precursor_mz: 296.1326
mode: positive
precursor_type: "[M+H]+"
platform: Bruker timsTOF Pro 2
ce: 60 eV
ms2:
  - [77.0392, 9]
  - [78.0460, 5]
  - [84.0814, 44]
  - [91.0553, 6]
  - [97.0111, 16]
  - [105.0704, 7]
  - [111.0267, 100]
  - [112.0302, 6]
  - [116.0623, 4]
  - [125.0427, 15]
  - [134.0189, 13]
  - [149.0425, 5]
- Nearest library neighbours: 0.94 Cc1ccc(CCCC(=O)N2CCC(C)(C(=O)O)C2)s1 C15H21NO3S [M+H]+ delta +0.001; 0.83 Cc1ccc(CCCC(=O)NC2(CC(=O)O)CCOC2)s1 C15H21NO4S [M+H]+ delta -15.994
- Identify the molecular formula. C15H21NO3S
- Propose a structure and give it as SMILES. Cc1ccc(CCCC(=O)N2CCCCC2C(=O)O)s1
